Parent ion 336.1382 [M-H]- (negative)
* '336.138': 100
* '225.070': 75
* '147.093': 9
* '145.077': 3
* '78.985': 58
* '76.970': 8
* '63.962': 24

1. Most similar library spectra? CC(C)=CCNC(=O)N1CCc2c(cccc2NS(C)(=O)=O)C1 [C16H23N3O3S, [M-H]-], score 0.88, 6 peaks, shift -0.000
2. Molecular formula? C16H23N3O3S
3. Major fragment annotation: 225.070 C10H13N2O2S-, 78.985 CH3O2S-, 63.962 O2S-
4. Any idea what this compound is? N-(cyclobutylmethyl)-5-methanesulfonamido-1,2,3,4-tetrahydroisoquinoline-2-carboxamide
5. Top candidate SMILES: CS(=O)(=O)Nc1cccc2c1CCN(C(=O)NCC1CCC1)C2
6. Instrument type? Orbitrap ID-X
7. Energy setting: NCE 20/30/45/60 merged
